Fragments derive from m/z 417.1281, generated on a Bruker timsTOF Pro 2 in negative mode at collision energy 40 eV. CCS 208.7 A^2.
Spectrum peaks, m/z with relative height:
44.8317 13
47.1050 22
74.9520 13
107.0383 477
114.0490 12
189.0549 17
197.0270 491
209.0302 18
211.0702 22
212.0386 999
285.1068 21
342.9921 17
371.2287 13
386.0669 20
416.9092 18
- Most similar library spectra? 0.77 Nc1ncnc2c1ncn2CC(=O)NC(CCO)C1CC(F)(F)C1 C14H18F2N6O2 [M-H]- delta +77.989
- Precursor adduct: [M-H]-
- Monoisotopic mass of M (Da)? 418.1363
- Possible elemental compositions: C21H23FN2O4S (-2.1 ppm), C15H23ClN6O6 (-3.3 ppm), C15H27N6O2PS2 (-5.0 ppm); 204 CHNOPSFCl formulas within 10 ppm
- Top-ranked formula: C21H23FN2O4S
- What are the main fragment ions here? 212.0386 C9H10NO3S-; 197.0270 C9H9O3S-
- Any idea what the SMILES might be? O=C(Nc1ccc(F)cc1)C1CCN(S(=O)(=O)c2ccc(OC3CC3)cc2)CC1
- Name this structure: 1-(4-cyclopropoxybenzenesulfonyl)-N-(4-fluorophenyl)piperidine-4-carboxamide
